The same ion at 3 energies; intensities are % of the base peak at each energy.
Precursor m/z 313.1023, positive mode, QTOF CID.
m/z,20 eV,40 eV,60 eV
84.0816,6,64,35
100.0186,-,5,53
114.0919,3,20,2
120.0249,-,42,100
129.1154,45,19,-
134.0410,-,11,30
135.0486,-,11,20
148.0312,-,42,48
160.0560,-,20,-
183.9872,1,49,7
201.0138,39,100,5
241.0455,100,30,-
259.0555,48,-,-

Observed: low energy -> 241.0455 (C10H10FN2O2S+) base peak; high energy -> 120.0249 (C7H3FN+) base peak.
State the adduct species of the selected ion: [M+H]+. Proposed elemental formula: C14H17FN2O3S. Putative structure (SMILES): CCC1CN(S(=O)(=O)c2cccc(F)c2C#N)CC(C)O1.
